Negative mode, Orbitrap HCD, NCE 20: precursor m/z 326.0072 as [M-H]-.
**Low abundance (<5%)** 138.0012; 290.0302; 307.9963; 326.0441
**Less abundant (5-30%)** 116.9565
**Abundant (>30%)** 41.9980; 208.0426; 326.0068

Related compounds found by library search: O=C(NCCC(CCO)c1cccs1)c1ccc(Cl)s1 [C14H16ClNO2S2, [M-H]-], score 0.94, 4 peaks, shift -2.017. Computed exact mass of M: 327.0154. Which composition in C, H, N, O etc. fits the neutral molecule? C14H14ClNO2S2. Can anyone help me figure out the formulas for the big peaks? 307.9963 C14H11ClNOS2-; 208.0426 C10H10NO2S-; 138.0012 C6H4NOS-; 116.9565 C4H2ClS-; 41.9980 CNO-. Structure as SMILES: C(NC(=O)c1ccc(Cl)s1)C1(O)CCCc2sccc21.
